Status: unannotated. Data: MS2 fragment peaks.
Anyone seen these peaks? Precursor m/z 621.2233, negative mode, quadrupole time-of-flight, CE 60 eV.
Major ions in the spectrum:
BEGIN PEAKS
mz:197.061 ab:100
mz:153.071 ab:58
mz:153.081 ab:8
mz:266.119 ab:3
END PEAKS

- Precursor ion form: [2M-H]-
- Best-fit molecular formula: C18H17NO4
- Annotation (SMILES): O=C(O)C1COCCN1C(=O)c1ccc(-c2ccccc2)cc1
